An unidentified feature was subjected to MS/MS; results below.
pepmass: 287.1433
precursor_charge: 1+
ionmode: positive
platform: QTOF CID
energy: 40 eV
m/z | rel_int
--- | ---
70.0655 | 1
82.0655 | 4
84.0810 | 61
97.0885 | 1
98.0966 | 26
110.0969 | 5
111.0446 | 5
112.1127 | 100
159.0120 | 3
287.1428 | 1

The [M+H]+ assignment implies a neutral mass of 287.1433 - 1.0073 = 286.1360 Da.
Taking C13H22N2O3S from the 27 candidates at 10 ppm (+3.2 ppm error, RDBE 4).
Annotated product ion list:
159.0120 C6H7O3S+, loss of C7H16N2
112.1127 C7H14N+, loss of C6H9NO3S
110.0969 C7H12N+, loss of C6H11NO3S
98.0966 C6H12N+, loss of C7H11NO3S
84.0810 C5H10N+, loss of C8H13NO3S
82.0655 C5H8N+, loss of C8H15NO3S
Structural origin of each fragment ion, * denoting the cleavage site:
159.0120 *S(=O)(=O)c1cc(C)oc1C
112.1127 *CC1CCCN1CC
110.0969 *CC1CCCN1CC
98.0966 *C1CCCN1CC
Correct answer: CCN1CCCC1CNS(=O)(=O)c1cc(C)oc1C with formula C13H22N2O3S
